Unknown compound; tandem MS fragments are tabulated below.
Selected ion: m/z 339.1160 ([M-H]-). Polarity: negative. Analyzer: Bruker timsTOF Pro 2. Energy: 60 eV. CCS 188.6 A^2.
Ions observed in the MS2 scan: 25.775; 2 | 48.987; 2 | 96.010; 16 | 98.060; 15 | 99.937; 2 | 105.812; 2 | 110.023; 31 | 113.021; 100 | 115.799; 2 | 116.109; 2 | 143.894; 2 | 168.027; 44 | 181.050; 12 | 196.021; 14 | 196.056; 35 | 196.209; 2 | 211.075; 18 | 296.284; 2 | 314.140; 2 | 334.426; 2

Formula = C16H18F2N2O4
Name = 3-{N-[(3,4-difluorophenyl)methyl]-1-(1-methyl-5-oxopyrrolidin-3-yl)formamido}propanoic acid
Smiles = CN1CC(C(=O)N(CCC(=O)O)Cc2ccc(F)c(F)c2)CC1=O
